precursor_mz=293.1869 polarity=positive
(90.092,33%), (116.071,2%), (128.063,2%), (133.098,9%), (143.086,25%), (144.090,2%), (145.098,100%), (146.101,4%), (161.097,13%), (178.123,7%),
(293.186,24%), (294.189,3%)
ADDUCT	[M+H]+
FORMULA	C16H24N2O3
FRAGMENTS	178.123 C11H16NO+, 161.097 C11H13O+, 145.098 C6H13N2O2+, 143.086 C11H11+, 133.098 C5H13N2O2+, 90.092 C4H12NO+
SMILES	CCC(CO)NC(=O)NCC1CCOC1c1ccccc1
INSTRUMENT	Bruker timsTOF Pro 2
COLLISION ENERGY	20 eV
CCS	170.7
